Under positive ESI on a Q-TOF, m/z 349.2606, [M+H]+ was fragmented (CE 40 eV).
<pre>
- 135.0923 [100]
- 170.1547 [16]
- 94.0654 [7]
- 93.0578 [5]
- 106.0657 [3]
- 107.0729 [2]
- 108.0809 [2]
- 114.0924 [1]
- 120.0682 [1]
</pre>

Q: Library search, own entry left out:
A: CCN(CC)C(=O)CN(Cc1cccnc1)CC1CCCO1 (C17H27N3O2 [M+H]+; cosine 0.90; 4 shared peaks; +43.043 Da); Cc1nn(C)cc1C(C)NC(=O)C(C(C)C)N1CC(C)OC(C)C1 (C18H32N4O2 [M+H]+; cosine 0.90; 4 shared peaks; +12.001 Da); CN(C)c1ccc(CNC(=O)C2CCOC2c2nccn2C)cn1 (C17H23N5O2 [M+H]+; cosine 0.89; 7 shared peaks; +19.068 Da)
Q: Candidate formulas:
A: C16H33FN4O3 (-1.0 ppm), C19H32N4O2 (+2.3 ppm), C12H29FN10O (+6.7 ppm), C14H30F2N8 (-8.1 ppm); 13 CHNOPSFCl formulas within 10 ppm
Q: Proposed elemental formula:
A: C19H32N4O2
Q: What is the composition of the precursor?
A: C19H33N4O2+
Q: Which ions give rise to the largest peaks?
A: 170.1547 C10H20NO+, 135.0923 C8H11N2+, 94.0654 C6H8N+, 93.0578 C6H7N+
Q: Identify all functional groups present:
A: amide, tertiary amine, pyridine, morpholine
Q: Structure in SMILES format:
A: CC1CN(C(C(=O)NCc2ccc(N(C)C)nc2)C(C)C)CC(C)O1
